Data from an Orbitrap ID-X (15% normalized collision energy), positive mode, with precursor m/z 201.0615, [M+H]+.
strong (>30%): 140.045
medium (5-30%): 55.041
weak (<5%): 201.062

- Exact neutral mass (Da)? 200.0546
- Provide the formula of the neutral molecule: C6H8N4O4
- Which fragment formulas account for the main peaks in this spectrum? 140.045 C5H6N3O2+
- Classification: Organoheterocyclic compounds > Azoles > Imidazoles
- Can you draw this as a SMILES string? Cn1c([N+](=O)[O-])cnc1COC(N)=O
- Molecule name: ronidazole
